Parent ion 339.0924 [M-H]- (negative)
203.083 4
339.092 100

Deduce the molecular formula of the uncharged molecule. C17H16N4O2S
Assign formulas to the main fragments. 203.083 C11H11N2O2-
Can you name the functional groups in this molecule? amide, benzene ring
Inferred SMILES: CCCC(=O)Nc1ccc(NC(=O)c2ccc3nsnc3c2)cc1
Instrument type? Orbitrap ID-X
CE: NCE 20%
